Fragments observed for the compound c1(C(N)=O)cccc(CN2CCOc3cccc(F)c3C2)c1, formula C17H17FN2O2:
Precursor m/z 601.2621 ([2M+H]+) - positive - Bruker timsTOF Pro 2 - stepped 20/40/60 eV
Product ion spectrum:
301.135 (1000)(C17H18FN2O2+) 134.061 (135) 177.104 (27) 284.109 (24)(C17H15FNO2+)
